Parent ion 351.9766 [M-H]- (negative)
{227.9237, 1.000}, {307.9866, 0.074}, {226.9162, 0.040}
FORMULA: C13H12BrN3O2S
GROUPS: lactone, thioether, pyridine, imidazole, aryl bromide
SMILES: Brc1cnc2nc(SCC3CC4(CC4)C(=O)O3)[nH]c2c1
INSTRUMENT: Orbitrap ID-X
COLLISION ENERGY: 30% (normalized)
